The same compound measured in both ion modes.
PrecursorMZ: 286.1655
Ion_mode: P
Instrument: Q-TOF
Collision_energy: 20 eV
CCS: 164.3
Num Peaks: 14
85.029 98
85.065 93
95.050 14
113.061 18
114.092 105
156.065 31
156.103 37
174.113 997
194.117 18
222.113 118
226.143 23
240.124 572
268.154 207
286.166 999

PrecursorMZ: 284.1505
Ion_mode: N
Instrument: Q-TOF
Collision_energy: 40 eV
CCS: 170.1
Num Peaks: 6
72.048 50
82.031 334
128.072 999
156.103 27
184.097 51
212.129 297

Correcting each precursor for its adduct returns 285.1582 from 286.1655 as [M+H]+; 285.1578 from 284.1505 as [M-H]-.
Formula: C14H23NO5
Fragments: from the [M-H]- precursor, 212.129 C11H18NO3-, 184.097 C9H14NO3-, 128.072 C6H10NO2-, 82.031 C4H4NO-
Smiles: CCOC1CC1C(=O)N(CCC(=O)O)CC1CCCO1
